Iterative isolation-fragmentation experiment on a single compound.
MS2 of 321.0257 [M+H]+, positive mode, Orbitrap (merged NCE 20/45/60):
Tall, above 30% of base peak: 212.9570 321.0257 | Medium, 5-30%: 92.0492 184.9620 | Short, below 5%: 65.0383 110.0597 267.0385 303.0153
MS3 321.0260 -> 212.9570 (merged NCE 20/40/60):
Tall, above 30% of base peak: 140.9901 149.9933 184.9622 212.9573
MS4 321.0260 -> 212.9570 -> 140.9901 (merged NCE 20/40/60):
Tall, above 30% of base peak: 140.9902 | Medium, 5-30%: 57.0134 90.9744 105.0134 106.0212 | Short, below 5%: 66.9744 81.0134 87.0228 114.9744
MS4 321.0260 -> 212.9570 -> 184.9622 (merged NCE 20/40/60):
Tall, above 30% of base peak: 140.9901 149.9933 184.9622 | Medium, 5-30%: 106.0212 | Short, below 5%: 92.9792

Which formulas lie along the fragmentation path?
C15H11ClFN2OS+ -(C6H8N2)-> C9H3ClFOS+ -(CO)-> C8H3ClFS+
formula	C15H10ClFN2OS
smiles	O=C(NCc1cccnc1)c1sc2cc(F)ccc2c1Cl
